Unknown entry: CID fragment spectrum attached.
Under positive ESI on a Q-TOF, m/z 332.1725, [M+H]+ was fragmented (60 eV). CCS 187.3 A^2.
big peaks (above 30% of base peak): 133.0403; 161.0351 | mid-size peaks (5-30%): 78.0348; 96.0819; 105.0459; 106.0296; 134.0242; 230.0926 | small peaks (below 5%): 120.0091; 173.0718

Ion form [M+H]+; neutral M computed as 332.1725 - 1.0073 = 331.1652.
We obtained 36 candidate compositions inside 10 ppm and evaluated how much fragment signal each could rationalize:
C11H24F3N5OS -0.4 ppm, 67%
C16H21N5O3 +2.4 ppm, 100%
C13H25ClF3N3O +4.2 ppm, 64%
C11H22ClN9O +5.0 ppm, 74%
C13H22F5N3O -9.3 ppm, 65%
Best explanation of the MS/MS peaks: C16H21N5O3 (+2.4 ppm, RDBE 9).
How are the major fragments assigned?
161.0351 C8H5N2O2+, loss of C8H17N3O
133.0403 C7H5N2O+, loss of C9H17N3O2
106.0296 C6H4NO+, loss of C10H18N4O2
105.0459 C6H5N2+, loss of C10H17N3O3
78.0348 C5H4N+, loss of C11H18N4O3
Pieces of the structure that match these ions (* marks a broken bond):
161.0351 *C(=O)c1cnc2onc(C)c2c1
133.0403 *c1cnc2onc(C)c2c1
ID: CNC(=O)CN1CCC(NC(=O)c2cnc3onc(C)c3c2)CC1  FORMULA: C16H21N5O3
